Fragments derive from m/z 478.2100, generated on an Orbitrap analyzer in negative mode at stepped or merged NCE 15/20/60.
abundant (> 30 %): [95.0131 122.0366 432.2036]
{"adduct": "[M+HCOO]-", "formula": "C24H27N5O3", "precursor_ion": "C25H28N5O5-", "fragments": "432.2036 C24H26N5O3-", "smiles": "COc1cc(OC)cc(C(=O)Nc2ccc(-c3ccc(N4CCN(C)CC4)nn3)cc2)c1"}
